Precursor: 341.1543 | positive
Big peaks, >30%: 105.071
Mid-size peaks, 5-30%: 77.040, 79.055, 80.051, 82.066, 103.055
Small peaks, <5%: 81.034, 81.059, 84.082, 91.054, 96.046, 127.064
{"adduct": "[M+H]+", "neutral_mass": "340.1457", "candidate_formulas": "C16H24N2O4S (+4.0 ppm), C19H21ClN4 (+4.6 ppm), C14H26F2N2OS2 (+4.6 ppm), C19H20F4O (+5.9 ppm), C17H25FN2S2 (+8.0 ppm); 58 CHNOPSFCl formulas within 10 ppm", "formula": "C16H24N2O4S", "diagnostic_ions": "84.082 = tetrahydropyridinium (piperidine type); 77.040 = phenyl", "groups": "carboxylic acid; tertiary amine; sulfonamide; benzene ring; piperidine", "name": "5-(dimethylamino)-1-(3,4-dimethylbenzenesulfonyl)piperidine-3-carboxylic acid", "smiles": "S(=O)(=O)(c1ccc(C)c(C)c1)N1CC(C(=O)O)CC(N(C)C)C1", "instrument": "Bruker timsTOF Pro 2", "collision_energy": "60 eV"}
